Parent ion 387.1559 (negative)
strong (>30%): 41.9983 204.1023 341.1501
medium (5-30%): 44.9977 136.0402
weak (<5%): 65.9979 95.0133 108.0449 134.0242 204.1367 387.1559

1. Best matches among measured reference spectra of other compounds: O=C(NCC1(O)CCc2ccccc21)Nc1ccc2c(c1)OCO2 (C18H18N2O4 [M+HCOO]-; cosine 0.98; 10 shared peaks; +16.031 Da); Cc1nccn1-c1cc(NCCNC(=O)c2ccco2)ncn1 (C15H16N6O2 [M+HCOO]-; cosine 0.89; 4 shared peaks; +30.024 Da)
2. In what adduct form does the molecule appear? [M+HCOO]-
3. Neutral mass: 342.1580
4. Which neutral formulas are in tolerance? C19H22N2O4 (-0.8 ppm), C14H31ClN2OS2 (+3.1 ppm), C12H19F5N6 (-4.2 ppm); 28 CHNOPSFCl formulas within 5 ppm
5. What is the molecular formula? C19H22N2O4
6. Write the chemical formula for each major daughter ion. 341.1501 C19H21N2O4-, 204.1023 C12H14NO2-, 136.0402 C7H6NO2-, 108.0449 C6H6NO-, 44.9977 CHO2-, 41.9983 CNO-
7. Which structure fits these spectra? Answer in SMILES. CC(O)(CCc1ccccc1)CNC(=O)Nc1ccc2c(c1)OCO2
8. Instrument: Orbitrap ID-X, MSn scans merged into one pseudo-MS2
9. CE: stepped or merged NCE 15/20/40/60
